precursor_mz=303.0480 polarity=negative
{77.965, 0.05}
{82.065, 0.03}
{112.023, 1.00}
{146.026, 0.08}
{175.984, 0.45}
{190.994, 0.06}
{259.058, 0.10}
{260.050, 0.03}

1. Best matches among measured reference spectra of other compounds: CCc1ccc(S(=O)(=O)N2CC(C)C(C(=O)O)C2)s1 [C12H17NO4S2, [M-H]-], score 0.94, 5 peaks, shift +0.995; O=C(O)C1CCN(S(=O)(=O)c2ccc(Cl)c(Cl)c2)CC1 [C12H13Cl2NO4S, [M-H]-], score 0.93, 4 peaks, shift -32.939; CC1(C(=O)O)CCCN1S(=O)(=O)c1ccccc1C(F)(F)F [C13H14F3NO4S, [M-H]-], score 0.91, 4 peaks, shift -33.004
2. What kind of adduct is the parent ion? [M-H]-
3. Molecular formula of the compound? C11H16N2O4S2
4. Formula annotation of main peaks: 259.058 C10H15N2O2S2-, 190.994 C5H7N2O2S2-, 175.984 C5H6NO2S2-, 112.023 C5H6NS-, 77.965 NO2S-
5. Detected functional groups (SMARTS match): carboxylic acid; sulfonamide; pyrrolidine; thiazole
6. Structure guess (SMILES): CCc1ncc(S(=O)(=O)N2CC(C)C(C(=O)O)C2)s1
7. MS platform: Bruker timsTOF Pro 2
8. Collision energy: 40 eV
9. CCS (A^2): 182.1
